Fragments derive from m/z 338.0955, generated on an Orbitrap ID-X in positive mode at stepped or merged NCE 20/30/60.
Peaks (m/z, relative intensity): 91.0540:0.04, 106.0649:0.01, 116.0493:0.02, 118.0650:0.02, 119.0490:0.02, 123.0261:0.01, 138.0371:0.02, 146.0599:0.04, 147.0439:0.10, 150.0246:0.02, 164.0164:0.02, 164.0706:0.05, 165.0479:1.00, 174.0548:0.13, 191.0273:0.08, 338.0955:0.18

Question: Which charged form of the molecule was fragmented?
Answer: [M+H]+
Question: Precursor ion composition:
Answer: C18H16N3O2S+
Question: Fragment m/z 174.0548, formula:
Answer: C10H8NO2+
Question: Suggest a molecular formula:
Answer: C18H15N3O2S
Question: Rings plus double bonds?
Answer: 13
Question: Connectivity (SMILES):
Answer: o1nc(CC(=O)Nc2nc3ccc(C)cc3s2)c2cc(C)ccc12
Question: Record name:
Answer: 2-(5-methyl-1,2-benzisoxazol-3-yl)-N-(6-methyl-1,3-benzothiazol-2-yl)acetamide
